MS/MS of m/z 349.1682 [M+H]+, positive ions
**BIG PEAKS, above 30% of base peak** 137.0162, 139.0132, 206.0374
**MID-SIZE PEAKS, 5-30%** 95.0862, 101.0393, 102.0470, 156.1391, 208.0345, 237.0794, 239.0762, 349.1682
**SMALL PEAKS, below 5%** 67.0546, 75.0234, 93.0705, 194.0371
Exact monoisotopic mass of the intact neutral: 348.1605
Formulas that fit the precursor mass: C19H25ClN2O2 (+1.3 ppm), C14H25ClF4N2O (+5.1 ppm), C12H22ClFN8O (+5.8 ppm), C12H21F5N4O2 (+7.1 ppm); 57 CHNOPSFCl formulas within 10 ppm
Which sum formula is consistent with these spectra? C19H25ClN2O2
Which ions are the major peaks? 237.0794 C12H14ClN2O+; 206.0374 C11H9ClNO+; 156.1391 C9H18NO+; 95.0862 C7H11+
Anyone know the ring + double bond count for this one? 8
Proposed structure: Cc1nc(CN(C)C2(CO)CCC(C)C2)oc1-c1ccc(Cl)cc1
Instrument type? Bruker timsTOF Pro 2
Energy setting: stepped 20/40/60 eV
CCS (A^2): 191.9
